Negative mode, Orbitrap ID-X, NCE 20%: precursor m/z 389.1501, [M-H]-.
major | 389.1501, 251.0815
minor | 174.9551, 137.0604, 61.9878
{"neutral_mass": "390.1580", "precursor_ion": "C23H21N2O4-", "fragments": "251.0815 C15H11N2O2-", "formula": "C23H22N2O4", "rdbe": "14", "groups": "amide, methoxy, benzene ring", "smiles": "COc1cccc(OC)c1C(=O)Nc1cccc(NC(=O)c2ccccc2C)c1"}
